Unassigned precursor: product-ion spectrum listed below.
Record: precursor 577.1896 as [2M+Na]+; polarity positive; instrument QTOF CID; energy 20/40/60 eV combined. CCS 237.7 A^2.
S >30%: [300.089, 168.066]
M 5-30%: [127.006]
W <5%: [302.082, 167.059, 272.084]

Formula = C12H15N5OS
Smiles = C(C)(Sc1nnnn1-c1ccc(C)cc1C)C(N)=O
Name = 2-{[1-(2,4-dimethylphenyl)-1H-1,2,3,4-tetrazol-5-yl]sulfanyl}propanamide
